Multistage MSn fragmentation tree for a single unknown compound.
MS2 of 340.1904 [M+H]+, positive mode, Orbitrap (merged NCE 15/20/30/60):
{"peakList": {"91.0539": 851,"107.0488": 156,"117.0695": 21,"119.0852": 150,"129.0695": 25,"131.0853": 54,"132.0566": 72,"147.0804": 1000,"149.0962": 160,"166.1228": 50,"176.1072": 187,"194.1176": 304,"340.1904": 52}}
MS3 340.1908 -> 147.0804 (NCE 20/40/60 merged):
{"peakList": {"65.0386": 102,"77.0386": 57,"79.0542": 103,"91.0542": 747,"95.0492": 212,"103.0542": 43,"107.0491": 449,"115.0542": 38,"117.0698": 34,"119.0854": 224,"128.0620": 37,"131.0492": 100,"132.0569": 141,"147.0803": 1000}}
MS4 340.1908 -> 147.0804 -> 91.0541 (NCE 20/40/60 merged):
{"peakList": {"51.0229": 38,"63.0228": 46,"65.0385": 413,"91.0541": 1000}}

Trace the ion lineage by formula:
C21H26NO3+ -(C11H15NO2)-> C10H11O+ -(C3H4O)-> C7H7+
From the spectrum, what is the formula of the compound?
C21H25NO3
Best-matching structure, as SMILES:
CC(O)(CCc1ccccc1)C(=O)NC1CCCOc2ccccc21
